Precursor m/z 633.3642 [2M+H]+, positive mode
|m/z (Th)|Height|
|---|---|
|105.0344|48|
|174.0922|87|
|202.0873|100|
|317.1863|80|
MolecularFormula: C18H24N2O3. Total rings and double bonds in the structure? 8. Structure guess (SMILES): O=C(C1CCCN1C(=O)c1ccccc1)N1CCC(CO)CC1. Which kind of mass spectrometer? Bruker timsTOF Pro 2. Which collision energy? 20/40/60 eV combined. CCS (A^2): 234.7.
